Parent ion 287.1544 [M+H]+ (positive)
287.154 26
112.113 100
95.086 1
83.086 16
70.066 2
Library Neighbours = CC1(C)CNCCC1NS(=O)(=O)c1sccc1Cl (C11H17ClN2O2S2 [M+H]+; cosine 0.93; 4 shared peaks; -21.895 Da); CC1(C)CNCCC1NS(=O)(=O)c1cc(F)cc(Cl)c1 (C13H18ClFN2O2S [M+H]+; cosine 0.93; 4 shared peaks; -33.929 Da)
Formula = C12H22N4O2S
Smiles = Cc1cnn(C)c1S(=O)(=O)NC1CCNCC1(C)C
Instrument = Bruker timsTOF Pro 2
Collision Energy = 20/40/60 eV combined
Ccs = 167.3
